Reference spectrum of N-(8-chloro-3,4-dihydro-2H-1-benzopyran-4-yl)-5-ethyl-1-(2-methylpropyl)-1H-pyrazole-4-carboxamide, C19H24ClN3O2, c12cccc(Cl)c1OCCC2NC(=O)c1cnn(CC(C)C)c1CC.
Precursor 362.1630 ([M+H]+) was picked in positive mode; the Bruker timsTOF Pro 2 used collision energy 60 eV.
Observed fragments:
69.045:10 77.040:15 85.040:15 97.077:60 103.055:100 104.063:6 123.056:92 131.049:20 132.057:44 139.031:81 140.082:29 167.026:32
CCS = 196.4
